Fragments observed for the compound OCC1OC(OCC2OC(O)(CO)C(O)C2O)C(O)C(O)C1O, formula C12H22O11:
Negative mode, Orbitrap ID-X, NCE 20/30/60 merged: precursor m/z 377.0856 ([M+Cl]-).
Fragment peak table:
strong (>30%): 59.0132 89.0238 179.0552
medium (5-30%): 71.0132 101.0238 113.0237 119.0343 143.0342 161.0446 221.0658 341.1075 377.0845
weak (<5%): 73.0290 85.0291 131.0344 149.0448 299.0558
